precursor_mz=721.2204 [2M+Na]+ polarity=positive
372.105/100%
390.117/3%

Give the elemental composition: C18H20FNO3S. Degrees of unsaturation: 9. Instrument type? Bruker timsTOF Pro 2. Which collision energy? 40 eV. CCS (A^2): 269.4.
